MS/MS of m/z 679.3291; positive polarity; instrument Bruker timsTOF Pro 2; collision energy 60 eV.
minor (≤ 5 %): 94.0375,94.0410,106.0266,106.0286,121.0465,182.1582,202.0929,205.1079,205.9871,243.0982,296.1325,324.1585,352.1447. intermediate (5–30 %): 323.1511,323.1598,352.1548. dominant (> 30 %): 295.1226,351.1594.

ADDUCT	[2M+Na]+
NEUTRAL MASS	328.1699
FORMULA	C18H21FN4O
FRAGMENTS	351.1594 C18H21FN4NaO+
RDBE	10
GROUPS	amide, benzene ring, aryl fluoride
SMILES	O=C(Cn1cc(C2CC2)nn1)N(CCc1cccc(F)c1)C1CC1
